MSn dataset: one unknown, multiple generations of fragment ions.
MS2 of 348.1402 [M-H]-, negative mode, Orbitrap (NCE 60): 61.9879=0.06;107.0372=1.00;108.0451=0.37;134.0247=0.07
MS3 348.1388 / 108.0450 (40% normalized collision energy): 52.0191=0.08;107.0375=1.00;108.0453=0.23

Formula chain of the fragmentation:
C22H19FNO2-, minus C16H13FO gives C6H6NO-
1. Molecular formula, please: C22H20FNO2
2. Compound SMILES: O=C(CCCc1ccc(-c2ccccc2F)cc1)Nc1ccc(O)cc1
3. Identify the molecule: CMPD1
